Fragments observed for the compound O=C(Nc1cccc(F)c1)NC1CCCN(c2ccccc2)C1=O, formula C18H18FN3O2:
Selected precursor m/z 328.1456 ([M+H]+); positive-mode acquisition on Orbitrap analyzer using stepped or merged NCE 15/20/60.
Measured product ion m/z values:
- +++, above 30% of base peak: 70.065 [C4H8N+] / 146.096 [C10H12N+] / 191.118 [C11H15N2O+]
- ++, 5-30%: 173.107 [C11H13N2+] / 217.097 [C12H13N2O2+]
- +, below 5%: 55.054 [C4H7+] / 104.049 [C7H6N+] / 106.065 [C7H8N+] / 214.098 [C12H12N3O+]
